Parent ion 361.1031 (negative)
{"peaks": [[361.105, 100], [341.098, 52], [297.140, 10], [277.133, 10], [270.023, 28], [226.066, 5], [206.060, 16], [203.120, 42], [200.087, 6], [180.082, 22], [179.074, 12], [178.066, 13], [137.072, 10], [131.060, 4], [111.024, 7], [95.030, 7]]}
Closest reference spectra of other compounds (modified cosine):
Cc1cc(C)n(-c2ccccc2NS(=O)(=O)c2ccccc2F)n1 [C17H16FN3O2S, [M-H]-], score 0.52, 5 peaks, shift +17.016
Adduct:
[M-H]-
Formulas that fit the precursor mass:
C18H19FN2O3S (+0.9 ppm), C14H23F4O2PS (+3.1 ppm), C11H16F2N8O2S (+5.2 ppm), C22H19O3P (+8.8 ppm); 118 CHNOPSFCl formulas within 10 ppm
Which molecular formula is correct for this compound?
C18H19FN2O3S
Anyone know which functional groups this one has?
amide; aniline nitrogen; sulfonamide; benzene ring; pyrrolidine; aryl fluoride
What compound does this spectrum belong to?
2-fluoro-N-[3-methyl-2-(pyrrolidine-1-carbonyl)phenyl]benzene-1-sulfonamide
Best-matching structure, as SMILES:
Cc1cccc(NS(=O)(=O)c2ccccc2F)c1C(=O)N1CCCC1
Instrument:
Bruker timsTOF Pro 2
Collision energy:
40 eV
CCS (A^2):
180.9
